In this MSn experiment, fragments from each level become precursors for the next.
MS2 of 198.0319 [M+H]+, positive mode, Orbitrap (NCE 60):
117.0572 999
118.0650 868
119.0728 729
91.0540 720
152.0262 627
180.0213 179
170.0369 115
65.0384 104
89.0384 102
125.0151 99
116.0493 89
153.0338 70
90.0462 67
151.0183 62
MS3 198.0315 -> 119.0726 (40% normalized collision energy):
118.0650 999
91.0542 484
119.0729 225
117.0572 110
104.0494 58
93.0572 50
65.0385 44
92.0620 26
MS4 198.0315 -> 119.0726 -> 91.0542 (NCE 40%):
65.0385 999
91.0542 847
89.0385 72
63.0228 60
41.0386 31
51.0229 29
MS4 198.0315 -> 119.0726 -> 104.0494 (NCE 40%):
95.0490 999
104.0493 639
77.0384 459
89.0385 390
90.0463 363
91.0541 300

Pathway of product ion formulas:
C9H9ClNO2+ -(CClO2)-> C8H9N+ -(CH2N)-> C7H7+
C9H9ClNO2+ -(CClO2)-> C8H9N+ -(CH3)-> C7H6N+
- Elemental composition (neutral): C9H8ClNO2
- Elucidated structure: O=C(O)c1cc2c(cc1Cl)NCC2
